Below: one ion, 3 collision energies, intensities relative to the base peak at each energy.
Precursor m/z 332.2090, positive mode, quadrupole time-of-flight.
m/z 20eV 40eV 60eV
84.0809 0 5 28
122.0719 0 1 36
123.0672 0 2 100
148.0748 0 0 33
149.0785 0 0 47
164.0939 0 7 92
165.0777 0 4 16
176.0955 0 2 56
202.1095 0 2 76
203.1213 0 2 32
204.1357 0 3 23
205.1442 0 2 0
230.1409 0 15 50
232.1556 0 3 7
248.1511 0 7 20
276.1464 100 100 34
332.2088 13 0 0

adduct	[M+H]+
fragments	276.1464 C13H18N5O2+; 248.1511 C12H18N5O+; 230.1409 C12H16N5+; 202.1095 C10H12N5+; 164.0939 C7H10N5+; 148.0748 C9H10NO+; 84.0809 C5H10N+
formula	C17H25N5O2
smiles	C1CCC(C(=O)OC(C)(C)C)N(c2cc(CC)nc3ncnn23)C1
